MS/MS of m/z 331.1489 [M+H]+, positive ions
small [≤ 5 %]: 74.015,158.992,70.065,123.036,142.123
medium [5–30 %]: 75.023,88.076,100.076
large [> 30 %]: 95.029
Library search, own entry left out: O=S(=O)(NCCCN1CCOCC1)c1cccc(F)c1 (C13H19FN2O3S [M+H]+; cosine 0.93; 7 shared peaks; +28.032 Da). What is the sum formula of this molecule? C15H23FN2O3S. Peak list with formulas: 95.029 C6H4F+; 88.076 C4H10NO+; 75.023 C6H3+. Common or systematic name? 3-fluoro-N-[3-methyl-2-(morpholin-4-yl)butyl]benzene-1-sulfonamide. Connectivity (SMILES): CC(C)C(CNS(=O)(=O)c1cccc(F)c1)N1CCOCC1. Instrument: Bruker timsTOF Pro 2. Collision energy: 60 eV. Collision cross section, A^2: 173.2.
